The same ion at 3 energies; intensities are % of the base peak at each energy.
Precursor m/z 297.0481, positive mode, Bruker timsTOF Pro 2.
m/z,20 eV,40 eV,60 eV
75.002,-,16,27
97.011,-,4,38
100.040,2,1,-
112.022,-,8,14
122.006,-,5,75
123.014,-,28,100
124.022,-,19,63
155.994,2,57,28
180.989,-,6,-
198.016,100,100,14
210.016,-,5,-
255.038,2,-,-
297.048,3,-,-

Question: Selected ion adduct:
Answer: [M+H]+
Question: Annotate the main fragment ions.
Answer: 198.016 C7H8N3S2+, 97.011 C5H5S+
Question: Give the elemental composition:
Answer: C11H12N4O2S2
Question: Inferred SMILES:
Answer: CC(=O)NCC(=O)Nc1nc(-c2sccc2C)ns1
